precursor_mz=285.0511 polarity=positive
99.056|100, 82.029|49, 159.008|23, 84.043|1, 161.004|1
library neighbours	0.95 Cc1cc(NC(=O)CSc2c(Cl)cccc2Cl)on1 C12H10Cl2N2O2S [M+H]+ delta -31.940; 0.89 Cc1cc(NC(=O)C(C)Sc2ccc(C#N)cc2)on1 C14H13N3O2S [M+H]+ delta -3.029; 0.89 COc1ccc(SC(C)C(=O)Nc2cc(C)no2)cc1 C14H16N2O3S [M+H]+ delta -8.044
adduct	[M+H]+
candidate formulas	C12H10F2N2O2S (+2.5 ppm), C11H15ClF2O2S (-3.9 ppm), C7H11ClF2N6S (+5.5 ppm), C13H11F2O3P (+8.6 ppm); 49 CHNOPSFCl formulas within 10 ppm
formula	C12H10F2N2O2S
precursor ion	C12H11F2N2O2S+
fragments	159.008 C7H5F2S+; 99.056 C4H7N2O+; 82.029 C4H4NO+
smiles	Cc1cc(NC(=O)CSc2ccc(F)cc2F)on1
instrument	Bruker timsTOF Pro 2
collision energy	40 eV
ccs	160.7
